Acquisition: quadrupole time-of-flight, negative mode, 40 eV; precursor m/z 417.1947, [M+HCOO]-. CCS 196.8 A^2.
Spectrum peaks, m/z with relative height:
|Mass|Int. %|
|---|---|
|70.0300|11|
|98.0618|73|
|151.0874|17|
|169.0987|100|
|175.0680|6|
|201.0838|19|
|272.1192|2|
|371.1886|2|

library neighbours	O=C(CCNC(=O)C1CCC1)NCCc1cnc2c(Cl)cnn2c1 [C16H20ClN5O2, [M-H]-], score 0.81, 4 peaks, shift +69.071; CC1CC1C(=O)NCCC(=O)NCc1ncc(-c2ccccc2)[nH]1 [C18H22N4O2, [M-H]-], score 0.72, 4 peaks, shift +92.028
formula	C20H25FN4O2
precursor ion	C21H26FN4O4-
smiles	Cc1c(C(C)NC(=O)CCNC(=O)C2CC2C)cnn1-c1ccc(F)cc1
